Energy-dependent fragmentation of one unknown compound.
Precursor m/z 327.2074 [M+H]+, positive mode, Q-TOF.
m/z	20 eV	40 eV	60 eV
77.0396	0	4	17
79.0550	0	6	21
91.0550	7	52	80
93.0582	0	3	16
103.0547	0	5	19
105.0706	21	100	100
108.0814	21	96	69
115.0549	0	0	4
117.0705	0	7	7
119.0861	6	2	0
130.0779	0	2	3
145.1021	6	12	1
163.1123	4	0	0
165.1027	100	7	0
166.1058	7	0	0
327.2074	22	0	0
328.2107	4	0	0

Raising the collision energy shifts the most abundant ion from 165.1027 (C9H13N2O+) to 105.0706 (C8H9+).
Fragments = 165.1027 C9H13N2O+; 145.1021 C11H13+; 108.0814 C7H10N+; 105.0706 C8H9+; 103.0547 C8H7+; 93.0582 C6H7N+; 91.0550 C7H7+; 79.0550 C6H7+
Formula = C20H26N2O2
Smiles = Cc1cccc(NC(=O)CNC(c2ccccc2)C(C)(C)CO)c1
Name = 2-[(3-hydroxy-2,2-dimethyl-1-phenylpropyl)amino]-N-(3-methylphenyl)acetamide
